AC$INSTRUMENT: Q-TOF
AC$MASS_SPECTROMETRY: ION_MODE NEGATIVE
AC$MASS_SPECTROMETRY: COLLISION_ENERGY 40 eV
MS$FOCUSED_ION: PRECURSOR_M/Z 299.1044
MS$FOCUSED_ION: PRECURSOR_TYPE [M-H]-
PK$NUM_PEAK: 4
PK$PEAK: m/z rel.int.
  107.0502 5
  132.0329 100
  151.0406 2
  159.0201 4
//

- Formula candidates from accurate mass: C16H22ClFS (+0.7 ppm), C16H16N2O4 (+2.2 ppm), C14H18F2N2OS (+3.0 ppm); 42 CHNOPSFCl formulas within 10 ppm
- Provide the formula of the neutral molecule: C16H16N2O4
- Major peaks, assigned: 159.0201 C8H3N2O2-, 132.0329 C7H4N2O-, 107.0502 C7H7O-
- Enter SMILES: COc1ccc(C#N)cc1NC(=O)C1CC=CCC1C(=O)O
